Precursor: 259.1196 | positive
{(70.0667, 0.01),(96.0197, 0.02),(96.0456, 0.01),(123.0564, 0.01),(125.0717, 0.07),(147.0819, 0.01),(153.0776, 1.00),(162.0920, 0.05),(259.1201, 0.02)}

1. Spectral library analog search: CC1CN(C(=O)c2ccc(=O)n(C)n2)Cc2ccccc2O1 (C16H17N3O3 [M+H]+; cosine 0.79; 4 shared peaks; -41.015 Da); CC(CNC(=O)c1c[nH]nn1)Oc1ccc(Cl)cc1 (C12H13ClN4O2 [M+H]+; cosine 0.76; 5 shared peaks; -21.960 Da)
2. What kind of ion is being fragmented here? [M+H]+
3. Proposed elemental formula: C13H14N4O2
4. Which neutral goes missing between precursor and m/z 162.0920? C3H3N3O
5. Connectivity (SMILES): CC1COc2ccccc2CN1C(=O)c1c[nH]nn1
6. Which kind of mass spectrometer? Bruker timsTOF Pro 2
7. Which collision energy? 20 eV
8. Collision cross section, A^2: 156.2
